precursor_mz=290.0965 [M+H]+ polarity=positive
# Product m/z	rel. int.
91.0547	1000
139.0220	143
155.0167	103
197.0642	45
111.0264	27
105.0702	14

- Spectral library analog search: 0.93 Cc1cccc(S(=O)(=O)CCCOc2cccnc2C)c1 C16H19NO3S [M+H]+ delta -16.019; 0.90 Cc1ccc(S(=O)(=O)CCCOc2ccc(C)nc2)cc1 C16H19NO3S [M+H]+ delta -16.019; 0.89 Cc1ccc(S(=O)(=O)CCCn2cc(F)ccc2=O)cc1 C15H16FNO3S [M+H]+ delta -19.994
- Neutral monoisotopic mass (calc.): 289.0885
- Formulas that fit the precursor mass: C14H15N3O2S (+2.5 ppm), C11H13F6NO (-3.1 ppm), C13H17ClFNO3 (+3.9 ppm), C11H19ClF3NS (+4.6 ppm), C10H21ClFNO3S (-7.8 ppm); 38 CHNOPSFCl formulas within 10 ppm
- Molecular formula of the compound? C14H15N3O2S
- Interpreted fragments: 155.0167 C7H7O2S+, 139.0220 C7H7OS+, 91.0547 C7H7+
- Equivalents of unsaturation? 9
- Propose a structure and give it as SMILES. Cc1cccc(S(=O)(=O)CCCn2ccnc2C#N)c1
- Record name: 1-[3-(3-methylbenzenesulfonyl)propyl]-1H-imidazole-2-carbonitrile
- Instrument: Bruker timsTOF Pro 2
- Which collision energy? 40 eV
- CCS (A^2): 166.8
